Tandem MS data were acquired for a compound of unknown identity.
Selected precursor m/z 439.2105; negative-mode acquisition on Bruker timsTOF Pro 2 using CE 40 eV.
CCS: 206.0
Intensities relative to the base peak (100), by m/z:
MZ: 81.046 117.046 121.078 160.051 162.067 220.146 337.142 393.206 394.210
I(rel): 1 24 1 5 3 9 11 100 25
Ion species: [M+HCOO]-. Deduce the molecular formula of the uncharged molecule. C21H26N6O2. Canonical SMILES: Cn1cc(C2C(CNC(=O)c3ccn4cncc4c3)CC(=O)N2C(C)(C)C)cn1.
